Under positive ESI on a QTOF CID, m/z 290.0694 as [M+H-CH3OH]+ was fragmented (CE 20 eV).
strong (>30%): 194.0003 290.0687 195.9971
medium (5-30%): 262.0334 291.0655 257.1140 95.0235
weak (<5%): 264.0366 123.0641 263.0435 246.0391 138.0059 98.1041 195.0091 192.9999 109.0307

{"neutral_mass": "321.0880", "formula": "C15H16ClN3O3", "smiles": "CCn1nccc1C(=O)Nc1c(C)cc(Cl)cc1C(=O)OC"}
